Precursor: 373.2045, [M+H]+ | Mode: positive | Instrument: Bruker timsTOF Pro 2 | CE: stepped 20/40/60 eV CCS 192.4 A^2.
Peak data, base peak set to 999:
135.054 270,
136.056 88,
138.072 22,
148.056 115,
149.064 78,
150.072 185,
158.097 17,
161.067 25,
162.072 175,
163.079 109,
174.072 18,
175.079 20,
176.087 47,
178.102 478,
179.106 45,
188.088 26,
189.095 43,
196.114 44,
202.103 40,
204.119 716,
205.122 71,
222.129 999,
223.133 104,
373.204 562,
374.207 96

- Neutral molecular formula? C20H25FN4O2
- Report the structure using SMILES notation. CC(NC(=O)c1n[nH]c2c1CCC2)c1cc(F)ccc1N1CCC(O)CC1
- Molecule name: N-{1-[5-fluoro-2-(4-hydroxypiperidin-1-yl)phenyl]ethyl}-1H,4H,5H,6H-cyclopenta[c]pyrazole-3-carboxamide
